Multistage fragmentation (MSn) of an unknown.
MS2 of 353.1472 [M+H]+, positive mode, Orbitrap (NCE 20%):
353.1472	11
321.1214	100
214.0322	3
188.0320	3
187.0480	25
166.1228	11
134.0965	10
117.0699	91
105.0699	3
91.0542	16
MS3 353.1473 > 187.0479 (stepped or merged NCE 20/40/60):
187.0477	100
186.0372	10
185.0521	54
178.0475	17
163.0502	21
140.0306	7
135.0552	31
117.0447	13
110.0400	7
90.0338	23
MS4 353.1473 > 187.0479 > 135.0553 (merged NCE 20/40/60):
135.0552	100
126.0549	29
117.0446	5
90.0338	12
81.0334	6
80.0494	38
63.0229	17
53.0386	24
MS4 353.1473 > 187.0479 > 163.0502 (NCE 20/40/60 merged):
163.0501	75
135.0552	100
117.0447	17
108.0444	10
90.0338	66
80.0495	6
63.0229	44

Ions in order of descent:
C18H20F3N2O2+ -(C10H14O2)-> C8H6F3N2+
Identify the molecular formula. C18H19F3N2O2. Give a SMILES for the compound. COCC(Cc1ccccc1)NC(=O)Cc1cccc(C(F)(F)F)n1.
